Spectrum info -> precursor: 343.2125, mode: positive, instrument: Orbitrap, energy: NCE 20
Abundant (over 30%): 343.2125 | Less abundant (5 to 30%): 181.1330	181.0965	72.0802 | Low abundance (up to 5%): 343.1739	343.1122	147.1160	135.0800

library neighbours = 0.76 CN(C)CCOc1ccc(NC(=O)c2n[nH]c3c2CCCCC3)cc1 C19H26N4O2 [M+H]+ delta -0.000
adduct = [M+H]+
candidate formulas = C19H26N4O2 (-1.0 ppm), C13H32Cl2N6 (-3.9 ppm), C16H27FN4O3 (-4.4 ppm), C12H31FN6S2 (+4.8 ppm); 18 CHNOPSFCl formulas within 5 ppm
formula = C19H26N4O2
smiles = CC(C)(C)OC(=O)N1CCCN(c2[nH]ncc2-c2ccccc2)CC1
